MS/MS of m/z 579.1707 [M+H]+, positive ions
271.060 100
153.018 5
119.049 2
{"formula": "C27H30O14", "fragments": "271.060 C15H11O5+, 153.018 C7H5O4+", "diagnostic_ions": "153.018 = flavonoid A-ring RDA ion (1,3A+)", "smiles": "Oc1cc(OC2OC(CO)C(O)C(O)C2O)cc2oc(-c3ccc(OC4OC(C)C(O)C(O)C4O)cc3)cc(=O)c12", "instrument": "Orbitrap ID-X", "collision_energy": "60% (normalized)"}
